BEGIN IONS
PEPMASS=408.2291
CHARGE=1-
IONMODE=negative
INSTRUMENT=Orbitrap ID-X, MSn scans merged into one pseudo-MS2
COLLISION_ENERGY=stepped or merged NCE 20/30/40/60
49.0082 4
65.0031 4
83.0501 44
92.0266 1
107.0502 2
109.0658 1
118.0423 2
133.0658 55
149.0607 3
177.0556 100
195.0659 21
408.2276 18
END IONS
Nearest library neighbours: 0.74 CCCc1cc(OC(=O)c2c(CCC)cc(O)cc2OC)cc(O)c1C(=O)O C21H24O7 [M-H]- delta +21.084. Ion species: [M-H]-. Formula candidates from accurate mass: C22H33F2N3S (+0.1 ppm), C24H31N3O3 (-0.4 ppm), C18H32N7O2P (+2.1 ppm), C23H36ClNO3 (-4.9 ppm); 29 CHNOPSFCl formulas within 5 ppm. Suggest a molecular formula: C24H31N3O3. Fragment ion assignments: 177.0556 C10H9O3-; 133.0658 C9H9O-; 83.0501 C5H7O-. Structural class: Benzoic acids and derivatives. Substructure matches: amide; phenol; tertiary amine; benzene ring; piperazine. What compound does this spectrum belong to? Onalespib. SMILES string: CC(C)c1cc(C(=O)N2Cc3ccc(CN4CCN(C)CC4)cc3C2)c(O)cc1O.
